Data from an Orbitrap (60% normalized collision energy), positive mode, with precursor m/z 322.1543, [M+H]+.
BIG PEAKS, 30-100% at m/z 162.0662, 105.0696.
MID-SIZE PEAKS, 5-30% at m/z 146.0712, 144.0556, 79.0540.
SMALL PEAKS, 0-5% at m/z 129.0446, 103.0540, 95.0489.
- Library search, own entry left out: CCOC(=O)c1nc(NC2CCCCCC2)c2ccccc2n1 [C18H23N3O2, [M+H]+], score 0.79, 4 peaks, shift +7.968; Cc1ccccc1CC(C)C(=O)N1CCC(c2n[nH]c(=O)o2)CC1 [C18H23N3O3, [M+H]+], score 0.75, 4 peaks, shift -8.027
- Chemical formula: C19H19N3O2
- Which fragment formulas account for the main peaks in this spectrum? 162.0662 C8H8N3O+, 146.0712 C8H8N3+, 144.0556 C8H6N3+, 105.0696 C8H9+, 79.0540 C6H7+
- Annotation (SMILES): CCOC(=O)c1nc(NC(C)c2ccccc2)c2ccccc2n1
